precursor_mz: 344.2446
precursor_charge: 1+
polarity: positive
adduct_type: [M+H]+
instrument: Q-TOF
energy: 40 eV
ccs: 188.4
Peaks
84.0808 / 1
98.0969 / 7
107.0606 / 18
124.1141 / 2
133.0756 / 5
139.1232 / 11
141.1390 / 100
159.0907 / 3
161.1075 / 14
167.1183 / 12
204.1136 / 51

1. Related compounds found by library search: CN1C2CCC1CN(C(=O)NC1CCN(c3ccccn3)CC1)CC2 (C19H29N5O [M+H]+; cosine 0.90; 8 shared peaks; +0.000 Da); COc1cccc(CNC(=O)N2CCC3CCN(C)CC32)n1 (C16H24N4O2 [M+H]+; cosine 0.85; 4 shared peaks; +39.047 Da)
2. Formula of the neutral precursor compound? C19H29N5O
3. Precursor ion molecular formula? C19H30N5O+
4. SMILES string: O=C(NC1CCN(c2ccccn2)CC1)N1CCN2CCCCC2C1
